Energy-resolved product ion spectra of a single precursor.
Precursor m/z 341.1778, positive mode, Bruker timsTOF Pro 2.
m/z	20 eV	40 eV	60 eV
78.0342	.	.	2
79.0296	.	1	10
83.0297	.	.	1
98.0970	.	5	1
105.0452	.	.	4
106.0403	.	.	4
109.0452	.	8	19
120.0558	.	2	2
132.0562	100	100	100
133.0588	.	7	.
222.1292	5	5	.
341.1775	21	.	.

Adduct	[M+H]+
Fragments	109.0452 C7H6F+
Formula	C19H21FN4O
Smiles	Fc1ccccc1COC1CCCN(Cc2cnc3cnccn23)C1
Name	(3S)-3-[(2-fluorophenyl)methoxy]-1-({imidazo[1,2-a]pyrazin-3-yl}methyl)piperidine
